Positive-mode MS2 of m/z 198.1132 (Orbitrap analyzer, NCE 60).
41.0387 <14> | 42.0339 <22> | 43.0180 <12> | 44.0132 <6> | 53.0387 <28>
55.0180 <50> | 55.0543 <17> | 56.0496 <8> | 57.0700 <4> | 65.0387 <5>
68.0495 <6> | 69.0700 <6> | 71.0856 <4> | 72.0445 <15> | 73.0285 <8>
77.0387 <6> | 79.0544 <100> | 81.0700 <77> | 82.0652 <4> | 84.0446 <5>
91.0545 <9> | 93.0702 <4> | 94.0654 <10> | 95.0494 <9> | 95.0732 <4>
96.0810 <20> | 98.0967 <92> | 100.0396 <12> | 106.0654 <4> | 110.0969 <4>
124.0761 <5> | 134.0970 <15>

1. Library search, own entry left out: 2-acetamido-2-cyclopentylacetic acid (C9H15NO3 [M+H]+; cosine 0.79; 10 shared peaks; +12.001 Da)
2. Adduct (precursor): [M+H]+
3. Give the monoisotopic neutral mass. 197.1052
4. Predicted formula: C10H15NO3
5. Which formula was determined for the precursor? C10H16NO3+
6. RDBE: 4
7. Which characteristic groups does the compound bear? carboxylic acid
8. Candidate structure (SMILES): CC(C)(C)c1cnc(CCC(=O)O)o1
